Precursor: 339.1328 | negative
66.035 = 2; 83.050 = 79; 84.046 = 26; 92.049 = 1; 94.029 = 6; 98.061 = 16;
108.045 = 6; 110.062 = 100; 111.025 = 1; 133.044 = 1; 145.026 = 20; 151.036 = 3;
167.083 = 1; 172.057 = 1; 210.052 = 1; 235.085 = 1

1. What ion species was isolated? [M-H]-
2. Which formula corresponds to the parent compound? C17H19F3N2O2
3. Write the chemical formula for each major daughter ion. 145.026 C7H4F3-, 98.061 C5H8NO-, 94.029 C5H4NO-, 84.046 C4H6NO-, 83.050 C5H7O-
4. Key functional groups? amide; benzene ring; trifluoromethyl
5. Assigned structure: CNC(=O)C1(C(=O)NC2CC(c3ccc(C(F)(F)F)cc3)C2)CC1
6. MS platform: Bruker timsTOF Pro 2
7. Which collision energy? 60 eV
8. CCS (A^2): 186.5
